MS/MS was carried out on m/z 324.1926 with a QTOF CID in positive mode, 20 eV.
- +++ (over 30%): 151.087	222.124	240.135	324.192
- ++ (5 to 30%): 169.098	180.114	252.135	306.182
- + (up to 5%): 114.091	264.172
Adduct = [M+H]+
Neutral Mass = 323.1845
Precursor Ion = C16H26N3O4+
Fragments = 306.182 C16H24N3O3+, 252.135 C12H18N3O3+, 240.135 C11H18N3O3+, 222.124 C11H16N3O2+, 180.114 C9H14N3O+, 151.087 C8H11N2O+
Neutral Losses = H2O (water) to 306.182
Formula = C16H25N3O4
Rdbe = 6
Groups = carboxylic acid, amide, pyrazole
Smiles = CC(C)c1cc(C(=O)N(CCC(=O)O)C2CCOCC2)nn1C
